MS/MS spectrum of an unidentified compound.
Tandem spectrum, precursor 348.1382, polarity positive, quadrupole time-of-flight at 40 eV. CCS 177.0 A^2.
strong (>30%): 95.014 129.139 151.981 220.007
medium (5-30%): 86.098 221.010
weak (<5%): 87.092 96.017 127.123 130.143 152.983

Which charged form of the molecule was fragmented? [M+H]+
Elemental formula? C17H21N3O3S
Structure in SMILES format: CCCN1CCN(C(=O)c2ccsc2NC(=O)c2ccco2)CC1
